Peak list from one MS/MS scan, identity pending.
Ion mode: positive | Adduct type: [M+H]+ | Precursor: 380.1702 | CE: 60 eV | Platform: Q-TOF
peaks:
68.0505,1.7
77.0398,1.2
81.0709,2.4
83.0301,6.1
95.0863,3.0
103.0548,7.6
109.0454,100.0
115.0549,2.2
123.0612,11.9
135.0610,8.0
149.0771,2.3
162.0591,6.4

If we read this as [M+H]+, the neutral should be 380.1702 - 1.0073 = 379.1629 Da.
75 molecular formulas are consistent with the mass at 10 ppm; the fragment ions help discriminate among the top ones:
C15H21F4N5O2 -0.6 ppm, 100%
C20H24ClF2N3 +0.6 ppm, 100%
C18H20F3N5O +2.4 ppm, 100%
C20H26FNO3S +3.1 ppm, 100%
Both C20H26FNO3S and C15H21F4N5O2 annotate the same product ions, yet the formula is C20H26FNO3S (+3.1 ppm, RDBE 8).
What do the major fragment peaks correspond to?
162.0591 C6H12NO2S+, loss of C14H15FO
135.0610 C9H8F+, loss of C11H19NO3S
123.0612 C8H8F+, loss of C12H19NO3S
109.0454 C7H6F+, loss of C13H21NO3S; fluorobenzyl
103.0548 C8H7+, loss of C12H20FNO3S
Substructure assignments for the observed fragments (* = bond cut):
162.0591 *N1CC2CCS(=O)(=O)C2C1
109.0454 *Cc1cccc(F)c1
With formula C20H26FNO3S, the structure that explains the spectrum is O=C(N1CC2CCS(=O)(=O)C2C1)C1(Cc2cccc(F)c2)CCCCC1.
Note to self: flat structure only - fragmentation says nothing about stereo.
